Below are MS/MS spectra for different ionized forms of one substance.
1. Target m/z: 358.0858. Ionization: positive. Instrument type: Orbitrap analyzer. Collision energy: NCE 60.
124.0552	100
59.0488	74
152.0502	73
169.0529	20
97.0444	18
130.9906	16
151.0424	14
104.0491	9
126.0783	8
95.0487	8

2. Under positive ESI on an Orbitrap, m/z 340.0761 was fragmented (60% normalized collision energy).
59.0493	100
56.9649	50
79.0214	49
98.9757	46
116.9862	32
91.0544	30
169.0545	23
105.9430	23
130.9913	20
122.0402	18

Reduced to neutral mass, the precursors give 357.0785 from 358.0858 as [M+H]+; 357.0794 from 340.0761 as [M+H-H2O]+.
Which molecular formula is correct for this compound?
C14H16FN3O5S
Annotate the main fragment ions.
from the [M+H]+ precursor, 152.0502 C8H7FNO+; 130.9906 C3H3N2O2S+; 124.0552 C7H7FN+; 97.0444 C6H6F+; 59.0488 C3H7O+
Predicted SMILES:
O(C)CCn1cc(S(=O)(=O)Nc2c(F)ccc(C)c2C(=O)O)cn1
Molecule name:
3-fluoro-2-[1-(2-methoxyethyl)-1H-pyrazole-4-sulfonamido]-6-methylbenzoic acid
